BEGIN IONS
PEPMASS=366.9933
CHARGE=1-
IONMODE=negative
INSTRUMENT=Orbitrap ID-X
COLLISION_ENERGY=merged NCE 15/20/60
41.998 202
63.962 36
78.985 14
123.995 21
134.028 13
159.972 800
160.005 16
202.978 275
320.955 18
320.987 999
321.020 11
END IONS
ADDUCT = [M+HCOO]-
NEUTRAL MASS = 321.9946
NEUTRAL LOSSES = CH2O2 (formic acid from the adduct) to 320.987
DIAGNOSTIC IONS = 41.998 = cyanate
FORMULA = C11H12Cl2N2O3S
SMILES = O=C(Nc1ccc(Cl)c(Cl)c1)NC1CCS(=O)(=O)C1
